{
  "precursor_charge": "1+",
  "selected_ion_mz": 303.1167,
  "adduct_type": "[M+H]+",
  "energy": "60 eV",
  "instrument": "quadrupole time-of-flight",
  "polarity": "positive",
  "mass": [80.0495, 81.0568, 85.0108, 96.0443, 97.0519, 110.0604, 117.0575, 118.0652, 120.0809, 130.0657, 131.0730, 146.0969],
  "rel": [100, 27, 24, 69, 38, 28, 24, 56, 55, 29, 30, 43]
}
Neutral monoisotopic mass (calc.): 302.1089. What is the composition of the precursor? C16H19N2O2S+. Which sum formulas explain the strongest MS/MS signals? 146.0969 C10H12N+, 131.0730 C9H9N+, 130.0657 C9H8N+, 120.0809 C8H10N+, 118.0652 C8H8N+, 97.0519 C5H7NO+, 96.0443 C5H6NO+, 80.0495 C5H6N+. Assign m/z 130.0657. C9H8N+. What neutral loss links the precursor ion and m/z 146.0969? C6H7NO2S. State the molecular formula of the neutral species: C16H18N2O2S. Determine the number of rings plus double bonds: 9. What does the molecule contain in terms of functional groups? amide; thioether; benzene ring. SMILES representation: Cc1cc(CSC(C)C(=O)N2CCc3ccccc32)no1.
